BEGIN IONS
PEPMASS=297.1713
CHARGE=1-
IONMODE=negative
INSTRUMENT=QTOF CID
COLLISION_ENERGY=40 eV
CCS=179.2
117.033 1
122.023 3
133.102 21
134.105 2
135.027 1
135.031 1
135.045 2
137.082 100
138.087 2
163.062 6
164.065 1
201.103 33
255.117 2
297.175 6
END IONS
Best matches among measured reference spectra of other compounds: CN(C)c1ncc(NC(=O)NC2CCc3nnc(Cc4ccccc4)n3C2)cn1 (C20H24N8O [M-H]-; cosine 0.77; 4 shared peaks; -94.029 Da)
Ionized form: [M-H]-
Formula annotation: C17H22N4O
Note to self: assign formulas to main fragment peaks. 163.062 C7H7N4O-, 137.082 C6H9N4-, 133.102 C10H13-
What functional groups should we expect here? amide, benzene ring
Proposed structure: CCCC(C(=O)Nc1nnc2n1CCCC2)c1ccccc1
Compound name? 2-phenyl-N-{5H,6H,7H,8H-[1,2,4]triazolo[4,3-a]pyridin-3-yl}pentanamide
